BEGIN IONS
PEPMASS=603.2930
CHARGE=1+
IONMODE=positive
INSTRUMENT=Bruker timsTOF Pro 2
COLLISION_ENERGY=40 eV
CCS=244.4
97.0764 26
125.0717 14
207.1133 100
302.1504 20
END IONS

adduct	[2M+H]+
formula	C16H19N3O3
smiles	N1CCN(C(=O)c2ccc(Cn3ccccc3=O)o2)CC1C
